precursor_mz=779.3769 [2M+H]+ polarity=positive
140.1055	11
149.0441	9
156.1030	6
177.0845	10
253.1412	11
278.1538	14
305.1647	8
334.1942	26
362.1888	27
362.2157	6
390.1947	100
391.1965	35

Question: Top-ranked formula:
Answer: C19H24FN5O3
Question: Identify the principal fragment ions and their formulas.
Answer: 156.1030 C8H14NO2+
Question: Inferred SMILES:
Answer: Cc1nnnn1C(Cc1ccc(F)cc1)C(=O)N1CCCC(CCC(=O)O)C1
Question: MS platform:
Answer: Bruker timsTOF Pro 2
Question: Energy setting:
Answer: stepped 20/40/60 eV
Question: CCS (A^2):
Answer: 272.7
